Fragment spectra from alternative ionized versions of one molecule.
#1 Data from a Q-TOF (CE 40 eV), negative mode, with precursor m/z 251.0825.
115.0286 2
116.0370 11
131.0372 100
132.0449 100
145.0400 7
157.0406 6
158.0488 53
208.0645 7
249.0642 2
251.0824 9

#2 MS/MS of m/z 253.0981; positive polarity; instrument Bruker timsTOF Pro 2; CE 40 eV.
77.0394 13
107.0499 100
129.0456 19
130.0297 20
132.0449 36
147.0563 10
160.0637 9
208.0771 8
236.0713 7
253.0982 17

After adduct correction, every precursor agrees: 252.0898 from 251.0825 as [M-H]-, 252.0908 from 253.0981 as [M+H]+.
{"formula": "C15H12N2O2", "fragments": "from the [M-H]- precursor, 158.0488 C9H6N2O-; 157.0406 C9H5N2O-; 145.0400 C8H5N2O-; 116.0370 C7H4N2-", "np_class": "Alkaloids > Anthranilic acid alkaloids", "smiles": "O=c1[nH]c(Cc2ccc(O)cc2)nc2ccccc12", "name": "2-(4-hydroxybenzyl)quinazolin-4(3H)-one", "main_family": "Cordycipitaceae"}
